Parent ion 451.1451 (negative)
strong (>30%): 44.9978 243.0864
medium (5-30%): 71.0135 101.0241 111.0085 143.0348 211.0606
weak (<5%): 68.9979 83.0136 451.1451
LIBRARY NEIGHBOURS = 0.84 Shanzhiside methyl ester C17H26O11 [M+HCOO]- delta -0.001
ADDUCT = [M+HCOO]-
FORMULA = C17H26O11
FRAGMENTS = 243.0864 C11H15O6-; 111.0085 C5H3O3-; 44.9978 CHO2-
CLASS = Terpene glycosides
NP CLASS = Terpenoids; Monoterpenoids; Iridoids monoterpenoids
NAME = 6beta-hydroxyloganin
SMILES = COC(=O)C1=COC(OC2OC(CO)C(O)C(O)C2O)C2C(C)C(O)C(O)C12
REPORTED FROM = Nyctanthes arbor-tristis, Citharexylum spinosum, Citharexylum fruticosum and 2 more
INSTRUMENT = Orbitrap ID-X
COLLISION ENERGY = stepped or merged NCE 20/30/60
